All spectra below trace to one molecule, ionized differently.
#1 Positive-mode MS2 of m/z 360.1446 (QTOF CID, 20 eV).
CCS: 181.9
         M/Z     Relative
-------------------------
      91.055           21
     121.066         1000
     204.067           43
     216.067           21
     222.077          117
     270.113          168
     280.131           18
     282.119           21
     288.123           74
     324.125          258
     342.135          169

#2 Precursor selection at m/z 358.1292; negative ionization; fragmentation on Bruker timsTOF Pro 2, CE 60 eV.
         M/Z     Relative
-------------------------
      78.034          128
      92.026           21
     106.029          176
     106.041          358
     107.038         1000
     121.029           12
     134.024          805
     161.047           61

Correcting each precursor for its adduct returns 359.1373 from 360.1446 as [M+H]+; 359.1365 from 358.1292 as [M-H]-.
From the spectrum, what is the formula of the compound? C19H21NO6
MS2 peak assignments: from the [M+H]+ precursor, 342.135 C19H20NO5+, 324.125 C19H18NO4+, 270.113 C16H16NO3+, 222.077 C11H12NO4+, 121.066 C8H9O+
Candidate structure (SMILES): c1(C(=O)O)cc(OC)ccc1NC(=O)C(C)OCc1cccc(OC)c1
